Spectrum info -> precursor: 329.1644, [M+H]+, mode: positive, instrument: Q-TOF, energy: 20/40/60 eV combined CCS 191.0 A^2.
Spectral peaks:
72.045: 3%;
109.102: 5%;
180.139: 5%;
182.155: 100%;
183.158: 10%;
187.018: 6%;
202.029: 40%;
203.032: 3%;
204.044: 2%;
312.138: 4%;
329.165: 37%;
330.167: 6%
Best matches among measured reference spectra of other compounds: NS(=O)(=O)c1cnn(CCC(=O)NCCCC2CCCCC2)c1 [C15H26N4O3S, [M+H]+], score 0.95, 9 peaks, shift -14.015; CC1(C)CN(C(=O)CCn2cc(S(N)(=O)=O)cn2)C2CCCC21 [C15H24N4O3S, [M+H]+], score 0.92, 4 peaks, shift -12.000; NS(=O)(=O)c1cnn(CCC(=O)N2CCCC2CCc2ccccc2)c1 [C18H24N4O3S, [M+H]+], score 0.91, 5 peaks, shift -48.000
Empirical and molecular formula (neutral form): C14H24N4O3S
What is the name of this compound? N-(2-cyclohexylethyl)-3-(4-sulfamoyl-1H-pyrazol-1-yl)propanamide
Tentative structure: NS(=O)(=O)c1cnn(CCC(=O)NCCC2CCCCC2)c1
